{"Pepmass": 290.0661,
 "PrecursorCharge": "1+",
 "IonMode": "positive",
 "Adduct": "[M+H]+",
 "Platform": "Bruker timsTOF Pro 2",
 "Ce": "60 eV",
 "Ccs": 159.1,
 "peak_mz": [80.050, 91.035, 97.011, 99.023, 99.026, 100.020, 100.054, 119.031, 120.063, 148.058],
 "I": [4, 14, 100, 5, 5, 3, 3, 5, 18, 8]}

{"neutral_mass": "289.0584", "precursor_ion": "C12H14F2NO3S+", "fragments": "148.058 C6H8F2NO+, 120.063 C5H8F2N+, 119.031 C5H5F2O+, 100.054 C5H7FN+, 99.026 C5H7S+, 91.035 C4H5F2+, 80.050 C5H6N+", "formula": "C12H13F2NO3S", "rdbe": "6", "groups": "carboxylic acid, amide, pyrrolidine, thiophene", "smiles": "O=C(O)C1CN(C(=O)Cc2cccs2)CC1C(F)F"}
